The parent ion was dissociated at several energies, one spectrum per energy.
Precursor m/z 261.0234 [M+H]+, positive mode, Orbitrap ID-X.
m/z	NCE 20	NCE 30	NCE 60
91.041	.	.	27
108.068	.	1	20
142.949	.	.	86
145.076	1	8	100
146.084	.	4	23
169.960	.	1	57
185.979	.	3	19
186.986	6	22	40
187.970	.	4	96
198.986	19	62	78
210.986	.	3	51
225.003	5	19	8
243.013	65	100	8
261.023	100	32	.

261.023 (C9H14BrN2O2+) dominates at low energy and 145.076 (C9H9N2+) at high energy.
Key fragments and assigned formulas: 243.013 C9H12BrN2O+, 225.003 C9H10BrN2+, 210.986 C8H8BrN2+, 198.986 C7H8BrN2+, 186.986 C6H8BrN2+, 185.979 C6H7BrN2+, 169.960 C6H5BrN+, 146.084 C9H10N2+
Molecular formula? C9H13BrN2O2
So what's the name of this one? 2-[(5-bromo-6-methylpyridin-2-yl)amino]propane-1,3-diol
Proposed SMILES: Brc1ccc(NC(CO)CO)nc1C
